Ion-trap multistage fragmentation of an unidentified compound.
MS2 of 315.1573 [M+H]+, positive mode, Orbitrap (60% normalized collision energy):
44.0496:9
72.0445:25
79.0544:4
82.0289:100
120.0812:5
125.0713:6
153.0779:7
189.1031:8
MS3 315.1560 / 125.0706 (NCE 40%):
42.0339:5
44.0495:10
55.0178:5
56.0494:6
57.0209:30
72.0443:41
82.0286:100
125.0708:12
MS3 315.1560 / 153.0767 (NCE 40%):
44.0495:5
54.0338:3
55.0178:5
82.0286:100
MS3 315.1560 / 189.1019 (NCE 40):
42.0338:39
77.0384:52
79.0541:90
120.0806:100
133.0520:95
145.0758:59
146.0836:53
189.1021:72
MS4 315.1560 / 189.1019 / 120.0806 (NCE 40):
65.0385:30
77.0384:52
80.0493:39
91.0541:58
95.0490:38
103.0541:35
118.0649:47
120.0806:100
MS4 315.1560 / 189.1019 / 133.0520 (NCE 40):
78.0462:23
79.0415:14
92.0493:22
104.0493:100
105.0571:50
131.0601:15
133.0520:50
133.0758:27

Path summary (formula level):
C15H19N6O2+, minus C9H10N2O gives C6H9N4O+
C15H19N6O2+, minus C4H6N4O gives C11H13N2O+
{"formula": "C15H18N6O2", "smiles": "n1nn(C)cc1C(=O)NCCn1nc(C)c(-c2ccco2)c1C"}
